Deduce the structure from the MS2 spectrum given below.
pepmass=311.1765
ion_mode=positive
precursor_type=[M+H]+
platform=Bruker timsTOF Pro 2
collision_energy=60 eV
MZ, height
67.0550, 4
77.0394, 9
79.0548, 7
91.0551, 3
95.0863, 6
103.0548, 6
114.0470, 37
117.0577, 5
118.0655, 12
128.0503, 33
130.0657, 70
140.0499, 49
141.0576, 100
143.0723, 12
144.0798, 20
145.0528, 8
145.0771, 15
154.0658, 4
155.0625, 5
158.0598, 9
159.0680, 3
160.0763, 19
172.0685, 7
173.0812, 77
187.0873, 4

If [M+H]+ is correct, the neutral compound is 311.1765 - 1.0073 = 310.1692 Da.
Tolerance 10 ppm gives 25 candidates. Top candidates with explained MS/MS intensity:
C12H22N8S +1.3 ppm, 61%
C10H24FN6O2P +3.2 ppm, 44%
C19H22N2O2 +3.5 ppm, 77%
C14H20F2N6 -8.1 ppm, 65%
C12H19FN8O +8.5 ppm, 72%
Scoring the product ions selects C19H22N2O2 (mass error +3.5 ppm, RDBE 10).
Can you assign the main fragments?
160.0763 C10H10NO+, loss of C9H13NO
145.0771 C9H9N2+, loss of C10H14O2
144.0798 C10H10N+, loss of C9H13NO2
141.0576 C10H7N+, loss of C9H16NO2
140.0499 C10H6N+, loss of C9H17NO2
130.0657 C9H8N+, loss of C10H15NO2
128.0503 C9H6N+, loss of C10H17NO2
Here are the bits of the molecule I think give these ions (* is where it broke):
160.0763 *c1cc(OC)nc2ccccc12
144.0798 *Cc1cc(*)nc2ccccc12
141.0576 *Cc1cc(*)nc2ccccc12
140.0499 *Cc1cc(*)nc2ccccc12
This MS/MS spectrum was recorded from COc1cc(CNC(=O)C2CC23CCCC3)c2ccccc2n1, which has the formula C19H22N2O2.
